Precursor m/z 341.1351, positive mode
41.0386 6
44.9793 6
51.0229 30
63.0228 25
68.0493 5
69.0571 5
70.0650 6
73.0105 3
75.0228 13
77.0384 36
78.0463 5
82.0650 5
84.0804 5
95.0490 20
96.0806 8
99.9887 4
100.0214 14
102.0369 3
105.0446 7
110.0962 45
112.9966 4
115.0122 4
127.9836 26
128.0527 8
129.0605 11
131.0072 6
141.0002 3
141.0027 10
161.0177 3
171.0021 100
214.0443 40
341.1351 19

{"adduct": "[M+H]+", "formula": "C16H24N2O2S2", "fragments": "110.0962 C7H12N+, 77.0384 C6H5+, 51.0229 C4H3+", "groups": "tertiary amine, sulfonamide, thioether, benzene ring, pyrrolidine", "smiles": "C1CCN(CC2CSCCCN2S(=O)(=O)c2ccccc2)C1", "instrument": "Orbitrap ID-X, MSn scans merged into one pseudo-MS2", "collision_energy": "stepped or merged NCE 20/40/45/60"}
